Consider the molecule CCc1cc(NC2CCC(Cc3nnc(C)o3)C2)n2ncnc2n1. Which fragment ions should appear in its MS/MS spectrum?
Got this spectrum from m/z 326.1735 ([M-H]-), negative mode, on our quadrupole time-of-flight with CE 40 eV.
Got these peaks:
[83.037,173], [134.059,76], [161.071,180],
[162.079,685], [188.094,70], [239.105,715],
[269.152,1000], [284.163,326]
